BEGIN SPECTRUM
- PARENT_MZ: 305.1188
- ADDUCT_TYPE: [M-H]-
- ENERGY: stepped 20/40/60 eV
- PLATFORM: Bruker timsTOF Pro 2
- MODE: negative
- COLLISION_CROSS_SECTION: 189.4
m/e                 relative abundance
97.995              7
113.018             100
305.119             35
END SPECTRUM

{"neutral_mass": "306.1263", "fragments": "113.018 C4H5N2S-; 97.995 C3H2N2S-", "formula": "C13H18N6OS", "groups": "urea; thiazole", "smiles": "Cc1csc(NC(=O)NCc2nnc(C3CCC3)n2C)n1"}
